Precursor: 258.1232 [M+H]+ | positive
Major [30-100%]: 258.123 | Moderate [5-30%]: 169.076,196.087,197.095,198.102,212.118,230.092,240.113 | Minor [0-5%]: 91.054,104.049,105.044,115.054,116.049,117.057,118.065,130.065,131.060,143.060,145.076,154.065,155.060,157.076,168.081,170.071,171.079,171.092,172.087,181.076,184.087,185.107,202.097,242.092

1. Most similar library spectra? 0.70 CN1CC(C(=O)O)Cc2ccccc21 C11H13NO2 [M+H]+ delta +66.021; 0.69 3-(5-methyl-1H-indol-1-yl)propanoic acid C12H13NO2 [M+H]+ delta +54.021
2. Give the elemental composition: C14H15N3O2
3. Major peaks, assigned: 240.113 C14H14N3O+; 230.092 C12H12N3O2+; 212.118 C13H14N3+; 198.102 C12H12N3+; 197.095 C12H11N3+
4. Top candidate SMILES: Cn1nc(C2CC2)c2c(C(=O)O)cc(C3CC3)nc21
5. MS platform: Orbitrap ID-X, MSn scans merged into one pseudo-MS2
6. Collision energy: NCE 20/40/45/60 merged
